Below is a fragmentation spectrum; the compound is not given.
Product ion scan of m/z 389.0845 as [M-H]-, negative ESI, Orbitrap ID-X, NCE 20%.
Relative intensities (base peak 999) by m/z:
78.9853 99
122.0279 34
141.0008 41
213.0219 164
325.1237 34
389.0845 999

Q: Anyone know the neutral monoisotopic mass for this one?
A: 390.0919
Q: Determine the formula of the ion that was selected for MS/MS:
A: C15H21N2O6S2-
Q: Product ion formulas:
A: 213.0219 C9H9O4S-; 141.0008 C6H5O2S-; 78.9853 CH3O2S-
Q: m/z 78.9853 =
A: CH3O2S-
Q: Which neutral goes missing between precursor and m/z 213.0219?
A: C6H12N2O2S
Q: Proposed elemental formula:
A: C15H22N2O6S2
Q: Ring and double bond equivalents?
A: 6
Q: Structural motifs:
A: ester; sulfonamide; benzene ring; piperidine
Q: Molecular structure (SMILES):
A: CCOC(=O)c1cccc(S(=O)(=O)N2CCCC(NS(C)(=O)=O)C2)c1
